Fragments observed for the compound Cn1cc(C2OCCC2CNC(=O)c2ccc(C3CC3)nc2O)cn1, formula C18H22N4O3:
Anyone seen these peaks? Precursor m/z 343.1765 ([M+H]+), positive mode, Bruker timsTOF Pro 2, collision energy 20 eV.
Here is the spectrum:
191.082 [0.52] 180.079 [0.04] 179.082 [0.31] 165.103 [1.00] 162.056 [0.81] 153.103 [0.04] 147.093 [0.03] 83.050 [0.03]
CCS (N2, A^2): 188.1
